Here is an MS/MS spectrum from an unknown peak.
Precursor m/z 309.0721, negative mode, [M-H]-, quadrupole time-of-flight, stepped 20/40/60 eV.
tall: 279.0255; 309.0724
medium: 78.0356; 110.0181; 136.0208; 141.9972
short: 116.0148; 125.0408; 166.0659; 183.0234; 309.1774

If [M-H]- is correct, the neutral compound is 309.0721 + 1.0073 = 310.0794 Da.
Of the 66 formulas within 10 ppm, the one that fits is C14H15FN2O3S (+2.0 ppm, RDBE 8).
Fragment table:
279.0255 C12H8FN2O3S-, loss of C2H6
141.9972 C5H4NO2S-, loss of C9H10FNO
125.0408 C7H6FO-, loss of C7H8N2O2S
110.0181 C6H3FO-, loss of C8H11N2O2S
Bond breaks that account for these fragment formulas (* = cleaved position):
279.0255 *Oc1ccc(C(*)NS(=O)(=O)c2cccnc2)cc1F
141.9972 *S(=O)(=O)c1cccnc1
125.0408 *c1ccc(OC)c(F)c1
110.0181 *Oc1ccc(*)cc1F
Formula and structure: C14H15FN2O3S; O=S(=O)(NC(C)c1ccc(OC)c(F)c1)c1cccnc1
